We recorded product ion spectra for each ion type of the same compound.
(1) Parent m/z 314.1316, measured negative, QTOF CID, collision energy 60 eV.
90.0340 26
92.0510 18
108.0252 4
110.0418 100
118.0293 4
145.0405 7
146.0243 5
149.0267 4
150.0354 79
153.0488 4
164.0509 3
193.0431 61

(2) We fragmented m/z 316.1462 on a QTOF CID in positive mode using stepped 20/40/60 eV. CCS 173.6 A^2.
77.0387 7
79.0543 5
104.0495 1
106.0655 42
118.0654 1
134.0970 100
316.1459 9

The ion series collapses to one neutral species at 315.1389 from 314.1316 as [M-H]-; 315.1389 from 316.1462 as [M+H]+.
Q: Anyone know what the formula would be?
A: C17H18FN3O2
Q: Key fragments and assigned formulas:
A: from the [M-H]- precursor, 193.0431 C9H6FN2O2-, 145.0405 C8H5N2O-, 110.0418 C6H5FN-, 92.0510 C6H6N-, 90.0340 C6H4N-
Q: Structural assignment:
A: CCN(CC(=O)Nc1ccc(F)c(C(N)=O)c1)c1ccccc1
